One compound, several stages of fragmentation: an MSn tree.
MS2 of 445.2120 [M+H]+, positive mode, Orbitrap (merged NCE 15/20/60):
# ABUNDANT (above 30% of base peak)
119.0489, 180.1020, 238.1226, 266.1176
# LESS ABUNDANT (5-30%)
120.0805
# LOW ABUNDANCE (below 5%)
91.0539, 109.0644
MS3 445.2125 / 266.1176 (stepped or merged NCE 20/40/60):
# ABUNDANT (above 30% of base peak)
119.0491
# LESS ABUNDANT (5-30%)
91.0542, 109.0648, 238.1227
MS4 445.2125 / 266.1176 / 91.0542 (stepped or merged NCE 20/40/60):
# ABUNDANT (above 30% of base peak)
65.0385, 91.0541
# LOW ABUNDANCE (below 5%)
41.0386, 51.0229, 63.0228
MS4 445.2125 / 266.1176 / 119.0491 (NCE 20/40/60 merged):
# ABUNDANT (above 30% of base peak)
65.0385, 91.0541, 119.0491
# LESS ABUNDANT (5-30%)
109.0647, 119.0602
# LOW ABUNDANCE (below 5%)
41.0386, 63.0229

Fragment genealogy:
C27H29N2O4+, minus C10H13NO2 gives C17H16NO2+, minus C10H9NO2 gives C7H7+
C27H29N2O4+, minus C10H13NO2 gives C17H16NO2+, minus C9H9NO gives C8H7O+
Write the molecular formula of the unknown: C27H28N2O4. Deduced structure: COC(=O)C(Cc1ccccc1)NC(=O)C(Cc1ccccc1)NC(=O)c1ccc(C)cc1.
